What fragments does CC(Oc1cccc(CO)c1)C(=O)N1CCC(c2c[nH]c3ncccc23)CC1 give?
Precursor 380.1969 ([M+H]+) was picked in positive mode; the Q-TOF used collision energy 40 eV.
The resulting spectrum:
84.081 [9] (C5H10N+)
133.066 [11] (C9H9O+)
135.081 [5] (C9H11O+)
145.077 [20] (C9H9N2+)
151.075 [5] (C9H11O2+)
157.076 [35] (C10H9N2+)
158.084 [14] (C10H10N2+)
171.093 [5] (C11H11N2+)
200.119 [12] (C12H14N3+)
251.118 [100]
263.118 [6]
362.186 [9] (C22H24N3O2+)
